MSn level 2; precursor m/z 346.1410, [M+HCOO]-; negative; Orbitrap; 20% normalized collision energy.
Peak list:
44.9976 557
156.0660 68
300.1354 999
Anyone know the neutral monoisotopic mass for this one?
301.1426
Formula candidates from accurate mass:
C16H19N3O3 (+0.5 ppm), C8H23N5O5S (+2.7 ppm), C10H25Cl2N5O (-2.7 ppm), C11H20ClN7O (+3.4 ppm), C13H26ClF2NS (-4.8 ppm); 16 CHNOPSFCl formulas within 5 ppm
Write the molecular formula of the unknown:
C16H19N3O3
Which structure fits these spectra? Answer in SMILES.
O=C(NCC(O)c1ccc(-n2cccn2)cc1)C1CCOC1
Identity:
N-{2-hydroxy-2-[4-(1H-pyrazol-1-yl)phenyl]ethyl}oxolane-3-carboxamide
